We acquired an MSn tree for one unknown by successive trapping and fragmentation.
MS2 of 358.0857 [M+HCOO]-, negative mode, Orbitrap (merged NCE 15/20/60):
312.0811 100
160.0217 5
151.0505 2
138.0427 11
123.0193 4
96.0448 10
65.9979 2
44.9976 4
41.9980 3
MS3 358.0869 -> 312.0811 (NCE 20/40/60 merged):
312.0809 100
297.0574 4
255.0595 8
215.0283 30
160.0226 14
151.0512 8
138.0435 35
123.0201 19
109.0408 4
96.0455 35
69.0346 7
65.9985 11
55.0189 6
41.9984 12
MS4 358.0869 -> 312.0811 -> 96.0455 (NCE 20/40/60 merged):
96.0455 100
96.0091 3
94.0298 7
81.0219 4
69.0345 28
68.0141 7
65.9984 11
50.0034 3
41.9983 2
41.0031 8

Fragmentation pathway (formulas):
C17H16N3O4S- -(CH2O2)-> C16H14N3O2S- -(C11H8N2OS)-> C5H6NO-
Question: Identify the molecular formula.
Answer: C16H15N3O2S
Question: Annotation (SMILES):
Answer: Cc1noc(C)c1C(=O)NCc1ccnc(-c2cccs2)c1
